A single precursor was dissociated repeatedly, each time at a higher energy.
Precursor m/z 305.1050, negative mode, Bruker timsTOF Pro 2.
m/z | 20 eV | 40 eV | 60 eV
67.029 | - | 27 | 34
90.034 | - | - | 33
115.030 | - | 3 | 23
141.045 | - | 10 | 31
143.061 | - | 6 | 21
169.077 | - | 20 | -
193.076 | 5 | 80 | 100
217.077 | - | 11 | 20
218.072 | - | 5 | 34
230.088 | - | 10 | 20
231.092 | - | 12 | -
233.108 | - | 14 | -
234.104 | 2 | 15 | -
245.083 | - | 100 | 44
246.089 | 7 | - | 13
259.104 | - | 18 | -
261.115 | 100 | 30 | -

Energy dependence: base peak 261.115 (C16H13N4-) at low CE -> 193.076 (C13H9N2-) at high CE.
Adduct	[M-H]-
Fragments	261.115 C16H13N4-, 245.083 C15H9N4-, 193.076 C13H9N2-, 115.030 C7H3N2-, 90.034 C6H4N-, 67.029 C3H3N2-
Formula	C17H14N4O2
Smiles	Cn1nccc1C=Cc1nc(-c2ccccc2)ncc1C(=O)O
Name	4-[2-(1-methyl-1H-pyrazol-5-yl)ethenyl]-2-phenylpyrimidine-5-carboxylic acid
